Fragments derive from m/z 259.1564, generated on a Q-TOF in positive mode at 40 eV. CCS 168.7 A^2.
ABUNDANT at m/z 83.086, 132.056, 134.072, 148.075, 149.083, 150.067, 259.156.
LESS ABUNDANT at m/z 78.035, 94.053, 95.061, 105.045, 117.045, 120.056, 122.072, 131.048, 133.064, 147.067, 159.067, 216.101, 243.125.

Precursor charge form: [M+H]+
Composition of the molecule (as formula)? C14H18N4O
Proposed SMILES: Cc1cc(N)ncc1-c1noc(C2(C)CCCC2)n1
